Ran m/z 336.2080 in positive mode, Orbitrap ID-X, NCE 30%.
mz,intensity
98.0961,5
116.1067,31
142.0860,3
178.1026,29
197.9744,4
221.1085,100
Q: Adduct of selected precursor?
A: [M+H]+
Q: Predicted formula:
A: C18H26FN3O2
Q: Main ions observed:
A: 221.1085 C12H14FN2O+, 178.1026 C11H13FN+, 116.1067 C6H14NO+, 98.0961 C6H12N+
Q: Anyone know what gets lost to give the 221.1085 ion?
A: C6H13NO
Q: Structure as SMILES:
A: CC(O)C1CCN(C(=O)NC2CCCN(c3ccccc3F)C2)C1
